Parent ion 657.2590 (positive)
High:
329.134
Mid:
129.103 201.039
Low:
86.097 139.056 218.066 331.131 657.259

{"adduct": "[2M+H]+", "neutral_mass": "328.1257", "formula": "C15H21FN2O3S", "smiles": "CC(NC(=O)NCC1CCC1)c1ccc(S(C)(=O)=O)c(F)c1", "instrument": "Bruker timsTOF Pro 2", "collision_energy": "20/40/60 eV combined", "ccs": "237.2"}
